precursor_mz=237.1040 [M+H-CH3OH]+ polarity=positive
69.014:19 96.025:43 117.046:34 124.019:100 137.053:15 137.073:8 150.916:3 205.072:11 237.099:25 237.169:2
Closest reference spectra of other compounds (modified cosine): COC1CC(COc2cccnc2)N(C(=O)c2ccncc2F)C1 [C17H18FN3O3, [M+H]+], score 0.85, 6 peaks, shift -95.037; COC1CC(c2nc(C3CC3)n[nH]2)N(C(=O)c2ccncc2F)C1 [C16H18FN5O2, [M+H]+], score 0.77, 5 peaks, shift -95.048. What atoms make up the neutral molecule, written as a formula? C13H17FN2O3. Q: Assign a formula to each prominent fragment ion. 137.053 C7H6FN2+, 124.019 C6H3FNO+, 96.025 C5H3FN+. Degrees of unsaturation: 6. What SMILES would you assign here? COCC1CC(OC)CN1C(=O)c1ccncc1F. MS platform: Bruker timsTOF Pro 2. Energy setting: 40 eV. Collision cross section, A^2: 154.1.
